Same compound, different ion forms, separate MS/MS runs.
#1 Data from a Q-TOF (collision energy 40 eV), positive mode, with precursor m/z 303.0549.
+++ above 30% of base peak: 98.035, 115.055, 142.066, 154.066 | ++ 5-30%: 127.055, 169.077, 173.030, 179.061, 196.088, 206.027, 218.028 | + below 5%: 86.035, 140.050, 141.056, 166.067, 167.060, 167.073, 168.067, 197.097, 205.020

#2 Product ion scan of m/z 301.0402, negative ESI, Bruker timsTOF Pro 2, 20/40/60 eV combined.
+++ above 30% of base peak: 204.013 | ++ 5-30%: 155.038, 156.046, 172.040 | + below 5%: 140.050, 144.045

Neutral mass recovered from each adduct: 302.0476 from 303.0549 as [M+H]+, 302.0475 from 301.0402 as [M-H]-.
formula	C13H10N4O3S
fragments	from the [M+H]+ precursor, 218.028 C11H8NO2S+; 154.066 C11H8N+; 142.066 C10H8N+; 127.055 C10H7+; 98.035 C3H4N3O+
smiles	O=c1nc(CN2c3cccc4cccc(c34)S2(=O)=O)[nH][nH]1
